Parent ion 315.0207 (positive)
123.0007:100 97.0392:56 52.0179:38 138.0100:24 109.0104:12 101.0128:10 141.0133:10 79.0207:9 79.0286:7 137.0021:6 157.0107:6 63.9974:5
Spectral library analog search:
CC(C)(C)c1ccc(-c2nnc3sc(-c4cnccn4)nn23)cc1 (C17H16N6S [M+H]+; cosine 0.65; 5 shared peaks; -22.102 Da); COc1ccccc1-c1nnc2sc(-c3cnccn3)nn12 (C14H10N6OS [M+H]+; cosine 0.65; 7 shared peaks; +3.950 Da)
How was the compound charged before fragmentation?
[M+H]+
Assigned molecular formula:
C13H7ClN6S
Which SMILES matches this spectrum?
c1(-c2cccc(Cl)c2)nnc2sc(-c3cnccn3)nn12
Annotated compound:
3-(3-chlorophenyl)-6-(2-pyrazinyl)[1,2,4]triazolo[3,4-b][1,3,4]thiadiazole
Which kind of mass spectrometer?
Orbitrap ID-X
Which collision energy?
NCE 60
